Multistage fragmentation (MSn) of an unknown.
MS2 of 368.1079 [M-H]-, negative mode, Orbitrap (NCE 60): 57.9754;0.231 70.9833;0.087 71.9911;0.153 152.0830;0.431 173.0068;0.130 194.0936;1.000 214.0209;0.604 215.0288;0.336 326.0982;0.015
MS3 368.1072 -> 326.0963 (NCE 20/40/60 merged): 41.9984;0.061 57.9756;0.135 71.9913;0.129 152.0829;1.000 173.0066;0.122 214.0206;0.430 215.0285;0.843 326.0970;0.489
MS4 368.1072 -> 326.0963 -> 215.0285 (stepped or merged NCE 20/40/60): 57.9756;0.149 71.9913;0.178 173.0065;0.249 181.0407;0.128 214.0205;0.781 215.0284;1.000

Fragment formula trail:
C19H18N3O3S- -(C2H2O)-> C17H16N3O2S- -(C6H9NO)-> C11H7N2OS-
Formula	C19H19N3O3S
Smiles	CC(=O)N1CCC(C(=O)Nc2nc(-c3cc4ccccc4o3)cs2)CC1
